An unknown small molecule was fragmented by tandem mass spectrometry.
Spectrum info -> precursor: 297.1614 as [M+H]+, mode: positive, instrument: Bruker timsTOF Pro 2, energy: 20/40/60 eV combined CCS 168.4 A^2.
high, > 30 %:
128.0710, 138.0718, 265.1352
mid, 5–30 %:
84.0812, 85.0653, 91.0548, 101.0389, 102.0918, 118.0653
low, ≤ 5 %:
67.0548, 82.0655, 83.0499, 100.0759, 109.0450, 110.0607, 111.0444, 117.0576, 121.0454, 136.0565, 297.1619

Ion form [M+H]+; neutral M computed as 297.1614 - 1.0073 = 296.1541.
Entry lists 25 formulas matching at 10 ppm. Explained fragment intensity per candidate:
C15H21FN2O3 +1.7 ppm, 100%
C18H20N2O2 +5.6 ppm, 63%
C15H24N2O2S -5.8 ppm, 79%
C10H24N4O4S +7.8 ppm, 67%
C15H24N2O2S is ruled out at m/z 121.0454, a fragment that C15H21FN2O3 explains as C8H6F+.
Assigned: C15H21FN2O3; ppm error +1.7; rings + double bonds 6.
Here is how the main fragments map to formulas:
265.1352 C14H18FN2O2+, loss of methanol (CH4O)
138.0718 C8H9FN+, loss of C7H13NO3
128.0710 C6H10NO2+, loss of C9H12FNO
118.0653 C8H8N+, loss of C7H14FNO3
102.0918 C5H12NO+, loss of C10H10FNO2
85.0653 C5H9O+, loss of C10H13FN2O2
84.0812 C5H10N+, loss of C10H12FNO3
Here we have N-[2-(4-fluorophenyl)-2-methoxyethyl]-2-(hydroxymethyl)pyrrolidine-1-carboxamide, C15H21FN2O3, whose SMILES is O(C)C(CNC(=O)N1CCCC1CO)c1ccc(F)cc1.
